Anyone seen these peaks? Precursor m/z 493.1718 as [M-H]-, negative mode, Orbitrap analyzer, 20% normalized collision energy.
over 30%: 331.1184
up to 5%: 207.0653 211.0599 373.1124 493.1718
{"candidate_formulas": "C25H35Cl2F3S (+0.4 ppm), C24H30O11 (+0.5 ppm), C25H26N4O7 (-2.2 ppm), C22H26F3N6O2P (-3.3 ppm), C23H33F3O4S2 (+3.7 ppm); 181 CHNOPSFCl formulas within 5 ppm", "formula": "C24H30O11", "fragments": "373.1124 C16H21O10-, 331.1184 C18H19O6-", "neutral_losses": "C6H10O5 (an anhydrohexose) to 331.1184", "class": "Lipids and lipid-like molecules / Prenol lipids", "groups": "ester; ketone; phenol; alcohol; glycoside; benzene ring", "smiles": "CC1C(=O)CC2C(C(=O)OCCc3ccc(O)cc3)=COC(OC3OC(CO)C(O)C(O)C3O)C12", "name": "Syringopicroside", "reported_from": "Syringa reticulata"}
